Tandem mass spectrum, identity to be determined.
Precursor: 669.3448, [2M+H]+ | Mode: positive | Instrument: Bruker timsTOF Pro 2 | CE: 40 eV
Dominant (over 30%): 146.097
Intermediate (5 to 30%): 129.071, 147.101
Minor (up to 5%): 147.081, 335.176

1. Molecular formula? C21H22N2O2
2. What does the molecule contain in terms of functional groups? urea, benzene ring
3. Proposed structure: CC(NC(=O)NC1C2Cc3ccccc3C21)C1COc2ccccc21
